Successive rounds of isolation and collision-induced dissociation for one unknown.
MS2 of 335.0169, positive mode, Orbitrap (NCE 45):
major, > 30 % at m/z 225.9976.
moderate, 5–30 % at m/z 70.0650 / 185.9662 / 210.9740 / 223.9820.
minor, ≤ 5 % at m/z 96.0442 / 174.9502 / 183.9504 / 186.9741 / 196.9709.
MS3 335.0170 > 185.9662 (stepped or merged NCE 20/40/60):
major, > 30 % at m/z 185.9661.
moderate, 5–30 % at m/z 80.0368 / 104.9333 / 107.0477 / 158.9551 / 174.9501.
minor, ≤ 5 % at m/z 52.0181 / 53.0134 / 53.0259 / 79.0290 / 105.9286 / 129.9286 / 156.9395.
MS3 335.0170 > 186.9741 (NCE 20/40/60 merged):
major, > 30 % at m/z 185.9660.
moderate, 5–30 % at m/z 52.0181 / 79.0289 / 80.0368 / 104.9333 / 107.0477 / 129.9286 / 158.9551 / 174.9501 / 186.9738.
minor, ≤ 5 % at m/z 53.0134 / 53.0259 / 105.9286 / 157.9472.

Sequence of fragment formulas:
C10H16BrN4O2S+ -(C5H11NO2S)-> C5H5BrN3+
C10H16BrN4O2S+ -(C5H10NO2S)-> C5H6BrN3+
By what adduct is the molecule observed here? [M+H]+
Which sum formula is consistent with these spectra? C10H15BrN4O2S
What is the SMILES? c1nc(N2CCC(N(C)S(C)(=O)=O)C2)ncc1Br
